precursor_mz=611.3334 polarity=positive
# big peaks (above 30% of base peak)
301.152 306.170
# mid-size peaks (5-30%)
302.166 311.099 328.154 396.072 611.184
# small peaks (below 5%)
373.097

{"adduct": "[2M+H]+", "formula": "C17H23NO4", "fragments": "306.170 C17H24NO4+", "instrument": "Bruker timsTOF Pro 2", "collision_energy": "20 eV", "ccs": "237.1"}
